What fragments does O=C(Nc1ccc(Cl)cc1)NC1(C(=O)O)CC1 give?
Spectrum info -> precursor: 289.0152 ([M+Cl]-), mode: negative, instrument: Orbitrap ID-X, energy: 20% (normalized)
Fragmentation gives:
```text
Masse 100.040 Int. 100 [C4H6NO2-]
Masse 253.038 Int. 20 [C11H10ClN2O3-]
Masse 126.019 Int. 9 [C5H4NO3-]
```
